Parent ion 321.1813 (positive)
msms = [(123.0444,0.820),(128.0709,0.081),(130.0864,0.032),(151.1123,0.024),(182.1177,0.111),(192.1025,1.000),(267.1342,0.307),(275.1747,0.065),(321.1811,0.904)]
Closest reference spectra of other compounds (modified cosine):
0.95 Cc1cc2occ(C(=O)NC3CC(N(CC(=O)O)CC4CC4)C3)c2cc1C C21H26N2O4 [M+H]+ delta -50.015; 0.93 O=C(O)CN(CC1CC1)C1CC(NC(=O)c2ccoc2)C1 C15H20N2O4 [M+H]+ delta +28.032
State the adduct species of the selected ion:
[M+H]+
What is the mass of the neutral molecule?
320.1736
Q: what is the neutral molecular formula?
C17H24N2O4
Interpreted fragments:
267.1342 C13H19N2O4+; 192.1025 C11H14NO2+; 182.1177 C10H16NO2+; 128.0709 C6H10NO2+; 123.0444 C7H7O2+
Rings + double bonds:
7
Which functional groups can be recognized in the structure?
carboxylic acid; amide; tertiary amine; furan
Which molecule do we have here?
2-[(cyclopropylmethyl)[3-(2,5-dimethylfuran-3-amido)cyclobutyl]amino]acetic acid
Putative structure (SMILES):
Cc1cc(C(=O)NC2CC(N(CC(=O)O)CC3CC3)C2)c(C)o1
Which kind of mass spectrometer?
Bruker timsTOF Pro 2
Collision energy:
20 eV
CCS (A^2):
185.5
